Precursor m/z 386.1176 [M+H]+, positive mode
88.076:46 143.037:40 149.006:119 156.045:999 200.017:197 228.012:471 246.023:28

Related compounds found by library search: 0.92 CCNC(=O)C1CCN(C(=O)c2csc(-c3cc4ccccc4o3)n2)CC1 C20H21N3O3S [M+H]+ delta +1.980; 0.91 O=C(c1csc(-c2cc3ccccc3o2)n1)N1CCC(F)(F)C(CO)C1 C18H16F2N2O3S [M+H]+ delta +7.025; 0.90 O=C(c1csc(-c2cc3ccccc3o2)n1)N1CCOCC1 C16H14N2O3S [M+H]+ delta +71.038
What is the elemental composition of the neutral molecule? C19H19N3O4S
Major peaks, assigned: 228.012 C12H6NO2S+, 200.017 C11H6NOS+, 88.076 C4H10NO+
Functional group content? amide; benzene ring; morpholine; furan; thiazole
In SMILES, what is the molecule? CC(NC(=O)c1csc(-c2cc3ccccc3o2)n1)C(=O)N1CCOCC1
Which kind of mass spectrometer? Bruker timsTOF Pro 2
CE: 60 eV
CCS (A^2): 271.3
